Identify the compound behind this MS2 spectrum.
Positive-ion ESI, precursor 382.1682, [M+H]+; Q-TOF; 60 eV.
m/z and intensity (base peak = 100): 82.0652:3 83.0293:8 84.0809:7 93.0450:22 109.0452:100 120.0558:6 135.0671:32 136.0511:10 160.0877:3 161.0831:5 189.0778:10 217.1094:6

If [M+H]+ is correct, the neutral compound is 382.1682 - 1.0073 = 381.1609 Da.
Of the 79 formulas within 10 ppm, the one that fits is C20H20FN5O2 (+2.2 ppm, RDBE 13).
Working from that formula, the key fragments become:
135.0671 C6H7N4+, loss of C14H14FNO2
120.0558 C6H6N3+, loss of C14H15FN2O2
109.0452 C7H6F+, loss of C13H15N5O2; fluorobenzyl
93.0450 C5H5N2+, loss of C15H16FN3O2
84.0809 C5H10N+, loss of C15H11FN4O2; tetrahydropyridinium (piperidine type)
82.0652 C5H8N+, loss of C15H13FN4O2
Pieces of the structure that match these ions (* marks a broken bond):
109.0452 *Cc1ccc(F)cc1
93.0450 *c1nccc(C)n1
84.0809 *C1CCCN(*)C1
82.0652 *C1CCCN(*)C1
Answer: 2-(4-fluorophenyl)-1-{3-[3-(4-methylpyrimidin-2-yl)-1,2,4-oxadiazol-5-yl]piperidin-1-yl}ethan-1-one; C20H20FN5O2; Cc1ccnc(-c2noc(C3CCCN(C(=O)Cc4ccc(F)cc4)C3)n2)n1
